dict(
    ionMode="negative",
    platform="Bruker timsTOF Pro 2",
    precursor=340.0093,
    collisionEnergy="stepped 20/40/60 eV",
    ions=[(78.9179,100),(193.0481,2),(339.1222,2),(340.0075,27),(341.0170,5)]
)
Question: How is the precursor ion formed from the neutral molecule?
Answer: [M-H]-
Question: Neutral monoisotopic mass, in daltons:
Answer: 341.0164
Question: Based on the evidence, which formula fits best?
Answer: C16H12BrN3O
Question: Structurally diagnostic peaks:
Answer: 78.9179 = bromide
Question: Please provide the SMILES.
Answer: c1ccc(Br)c(NC(=O)c2cccc(-n3cccn3)c2)c1
Question: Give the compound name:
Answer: N-(2-bromophenyl)-3-(1H-pyrazol-1-yl)benzamide
